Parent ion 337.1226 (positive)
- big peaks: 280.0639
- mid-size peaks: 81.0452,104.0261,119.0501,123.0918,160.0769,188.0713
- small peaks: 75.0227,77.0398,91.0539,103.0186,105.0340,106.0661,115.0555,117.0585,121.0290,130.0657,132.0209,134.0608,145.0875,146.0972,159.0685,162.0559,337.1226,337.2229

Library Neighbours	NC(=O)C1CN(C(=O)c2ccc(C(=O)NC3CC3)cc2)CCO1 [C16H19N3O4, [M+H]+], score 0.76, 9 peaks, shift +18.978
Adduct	[M+H]+
Candidate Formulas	C18H22Cl2N2 (-2.0 ppm), C16H20N2O4S (+2.8 ppm), C9H21FN2O10 (-8.0 ppm); 79 CHNOPSFCl formulas within 10 ppm
Formula	C16H20N2O4S
Fragments	280.0639 C13H14NO4S+, 188.0713 C11H10NO2+, 162.0559 C9H8NO2+, 160.0769 C10H10NO+, 119.0501 C8H7O+, 105.0340 C7H5O+, 104.0261 C7H4O+, 103.0186 C7H3O+
Diagnostic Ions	105.0340 = benzoyl
Smiles	CN(C(=O)c1ccc(C(=O)NC2CC2)cc1)C1CCS(=O)(=O)C1
Name	N4-cyclopropyl-N1-(1,1-dioxo-1lambda6-thiolan-3-yl)-N1-methylbenzene-1,4-dicarboxamide
Instrument	Bruker timsTOF Pro 2
Collision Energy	20/40/60 eV combined
Ccs	179.9
